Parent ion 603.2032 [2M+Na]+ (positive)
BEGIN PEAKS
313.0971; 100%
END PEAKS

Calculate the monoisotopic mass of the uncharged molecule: 290.1067
What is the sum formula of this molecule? C15H15FN2O3
Which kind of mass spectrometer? Bruker timsTOF Pro 2
Energy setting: stepped 20/40 eV
CCS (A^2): 247.8
